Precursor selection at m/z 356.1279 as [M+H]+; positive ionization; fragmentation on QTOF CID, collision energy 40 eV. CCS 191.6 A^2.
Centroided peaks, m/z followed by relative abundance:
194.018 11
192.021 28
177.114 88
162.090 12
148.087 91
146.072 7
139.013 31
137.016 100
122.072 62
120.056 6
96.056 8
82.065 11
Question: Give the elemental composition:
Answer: C18H18ClN5O
Question: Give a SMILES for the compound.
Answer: Clc1ccc(-c2cnc(CN3CCN(c4ncccn4)CC3)o2)cc1
